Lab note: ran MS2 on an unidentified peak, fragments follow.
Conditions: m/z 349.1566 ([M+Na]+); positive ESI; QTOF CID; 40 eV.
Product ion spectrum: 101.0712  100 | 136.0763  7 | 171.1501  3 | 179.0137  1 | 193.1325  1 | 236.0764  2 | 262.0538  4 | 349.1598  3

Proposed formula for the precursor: C16H26N2NaO3S+. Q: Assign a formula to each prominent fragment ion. 136.0763 C8H10NO+; 101.0712 C4H9N2O+. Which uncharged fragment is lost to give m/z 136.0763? C8H16NNaO2S. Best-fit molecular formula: C16H26N2O3S. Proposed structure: CCC(C)(C)NC(=O)NC(C)CS(=O)(=O)c1ccc(C)cc1.
